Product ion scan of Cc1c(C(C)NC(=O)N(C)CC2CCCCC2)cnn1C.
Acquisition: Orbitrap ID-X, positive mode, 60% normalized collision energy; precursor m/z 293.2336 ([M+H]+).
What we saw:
m/z;intensité
123.0912;100
97.0756;66
70.0284;27
55.0540;23
166.0972;14
56.0492;8
42.0336;6
82.0647;5
67.0412;4
95.0851;3
